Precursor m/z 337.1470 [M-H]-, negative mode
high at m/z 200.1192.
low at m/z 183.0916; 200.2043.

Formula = C19H19FN4O
Smiles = c1(C(CC)NC(=O)Nc2ccc(F)cc2)nc(-c2ccccc2)c[nH]1
Name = 1-(4-fluorophenyl)-3-[1-(4-phenyl-1H-imidazol-2-yl)propyl]urea
Instrument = Bruker timsTOF Pro 2
Collision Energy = 20 eV
Ccs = 183.2
